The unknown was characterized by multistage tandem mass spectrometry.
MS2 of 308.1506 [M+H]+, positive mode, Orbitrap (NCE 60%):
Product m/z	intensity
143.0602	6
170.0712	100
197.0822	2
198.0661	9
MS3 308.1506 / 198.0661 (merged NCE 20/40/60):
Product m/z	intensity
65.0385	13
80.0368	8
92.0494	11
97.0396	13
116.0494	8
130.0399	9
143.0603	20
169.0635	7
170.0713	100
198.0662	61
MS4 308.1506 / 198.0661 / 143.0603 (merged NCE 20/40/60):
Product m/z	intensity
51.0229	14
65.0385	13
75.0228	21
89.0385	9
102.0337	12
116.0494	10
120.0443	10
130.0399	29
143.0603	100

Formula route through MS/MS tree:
C17H18N5O+, minus C6H10N2 gives C11H8N3O+, minus C2HNO gives C9H7N2+
FORMULA	C17H17N5O
SMILES	O=C(NCCn1cccc1)c1cccc(Nc2ncccn2)c1
